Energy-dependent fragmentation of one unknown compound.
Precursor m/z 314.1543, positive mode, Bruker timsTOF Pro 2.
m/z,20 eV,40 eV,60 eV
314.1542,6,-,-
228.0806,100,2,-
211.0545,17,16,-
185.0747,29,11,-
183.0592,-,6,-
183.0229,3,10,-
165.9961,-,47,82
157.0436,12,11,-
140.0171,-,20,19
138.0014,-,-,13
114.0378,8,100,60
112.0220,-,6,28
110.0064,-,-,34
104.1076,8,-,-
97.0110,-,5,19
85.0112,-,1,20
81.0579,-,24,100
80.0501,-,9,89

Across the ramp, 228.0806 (C9H14N3O2S+) is the base peak at the low end and 81.0579 (C5H7N+) at the high end.
Precursor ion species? [M+H]+. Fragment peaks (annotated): 228.0806 C9H14N3O2S+; 211.0545 C9H11N2O2S+; 185.0747 C8H13N2OS+; 165.9961 C7H4NO2S+; 157.0436 C6H9N2OS+; 140.0171 C6H6NOS+; 138.0014 C6H4NOS+; 114.0378 C5H8NS+. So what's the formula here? C14H23N3O3S. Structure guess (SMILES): CCNC(=O)c1cc(NC(=O)NC(C)(CC)CO)c(C)s1.
